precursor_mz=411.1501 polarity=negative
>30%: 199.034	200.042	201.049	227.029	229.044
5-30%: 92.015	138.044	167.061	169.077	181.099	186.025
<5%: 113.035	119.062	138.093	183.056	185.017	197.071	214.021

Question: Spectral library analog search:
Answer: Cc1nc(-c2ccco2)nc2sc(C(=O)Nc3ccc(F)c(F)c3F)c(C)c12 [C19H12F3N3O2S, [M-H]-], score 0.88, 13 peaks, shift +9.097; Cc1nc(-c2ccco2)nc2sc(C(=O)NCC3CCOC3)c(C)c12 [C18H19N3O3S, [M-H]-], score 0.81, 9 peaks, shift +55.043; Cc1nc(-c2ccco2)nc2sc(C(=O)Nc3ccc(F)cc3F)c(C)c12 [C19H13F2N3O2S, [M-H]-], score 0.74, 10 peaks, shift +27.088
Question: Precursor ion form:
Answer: [M-H]-
Question: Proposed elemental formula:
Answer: C21H24N4O3S
Question: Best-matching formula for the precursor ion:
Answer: C21H23N4O3S-
Question: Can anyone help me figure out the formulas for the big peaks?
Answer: 229.044 C12H9N2OS-; 227.029 C12H7N2OS-; 201.049 C11H9N2S-; 200.042 C11H8N2S-; 199.034 C11H7N2S-; 185.017 C10H5N2S-; 181.099 C9H13N2O2-; 138.044 C6H6N2O2-
Question: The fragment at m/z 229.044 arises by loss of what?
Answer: C9H14N2O2
Question: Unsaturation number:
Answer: 12
Question: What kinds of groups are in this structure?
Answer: amide, furan, thiophene, pyrimidine
Question: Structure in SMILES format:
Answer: CNC(=O)C1(NC(=O)c2sc3nc(-c4ccco4)nc(C)c3c2C)CCCCC1
Question: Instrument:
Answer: Bruker timsTOF Pro 2
Question: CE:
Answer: 60 eV
Question: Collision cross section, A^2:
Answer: 206.9
